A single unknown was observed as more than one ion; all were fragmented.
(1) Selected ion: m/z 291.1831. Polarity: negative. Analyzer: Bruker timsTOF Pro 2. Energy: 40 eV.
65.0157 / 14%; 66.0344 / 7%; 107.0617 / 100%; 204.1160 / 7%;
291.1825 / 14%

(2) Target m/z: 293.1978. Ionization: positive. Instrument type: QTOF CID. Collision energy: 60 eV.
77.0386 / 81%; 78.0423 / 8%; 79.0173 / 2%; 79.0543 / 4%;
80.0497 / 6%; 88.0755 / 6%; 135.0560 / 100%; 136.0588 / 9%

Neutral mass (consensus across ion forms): 292.1904 from 291.1831 as [M-H]-; 292.1905 from 293.1978 as [M+H]+
1. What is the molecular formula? C15H24N4O2
2. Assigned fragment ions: from the [M-H]- precursor, 204.1160 C11H14N3O-, 107.0617 C6H7N2-, 66.0344 C4H4N-, 65.0157 C3HN2-
3. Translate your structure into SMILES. CC(C)(CNC(=O)c1cc(C2CC2)[nH]n1)N1CCOCC1
